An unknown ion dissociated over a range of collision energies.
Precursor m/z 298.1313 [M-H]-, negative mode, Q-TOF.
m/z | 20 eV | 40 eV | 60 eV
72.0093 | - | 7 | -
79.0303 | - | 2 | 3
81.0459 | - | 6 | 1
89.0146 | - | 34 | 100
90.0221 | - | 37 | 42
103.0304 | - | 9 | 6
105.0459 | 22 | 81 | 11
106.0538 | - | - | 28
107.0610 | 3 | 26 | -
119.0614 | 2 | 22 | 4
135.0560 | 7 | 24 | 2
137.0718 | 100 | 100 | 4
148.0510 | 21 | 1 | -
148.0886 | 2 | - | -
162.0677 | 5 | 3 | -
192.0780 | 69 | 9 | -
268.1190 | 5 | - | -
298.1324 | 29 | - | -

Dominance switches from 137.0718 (C7H9N2O-) to 89.0146 (C5HN2-) across the collision energy range.
FRAGMENTS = 192.0780 C9H10N3O2-, 148.0510 C7H6N3O-, 137.0718 C7H9N2O-, 135.0560 C7H7N2O-, 119.0614 C7H7N2-, 107.0610 C6H7N2-, 106.0538 C6H6N2-, 105.0459 C6H5N2-
FORMULA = C15H17N5O2
SMILES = Cn1c(C#N)ccc1C(=O)NCC1CCOC1c1cn[nH]c1
